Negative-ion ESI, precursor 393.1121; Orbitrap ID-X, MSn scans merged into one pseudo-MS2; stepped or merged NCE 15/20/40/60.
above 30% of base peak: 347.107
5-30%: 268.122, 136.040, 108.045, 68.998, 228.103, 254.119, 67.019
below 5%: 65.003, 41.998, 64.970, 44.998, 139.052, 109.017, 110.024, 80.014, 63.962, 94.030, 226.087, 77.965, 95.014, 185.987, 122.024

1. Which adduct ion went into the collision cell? [M+HCOO]-
2. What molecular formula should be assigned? C17H20N2O4S
3. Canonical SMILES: O=S(=O)(NC)c1cc(C(=O)N2CCC(c3ccccc3C)C2)co1
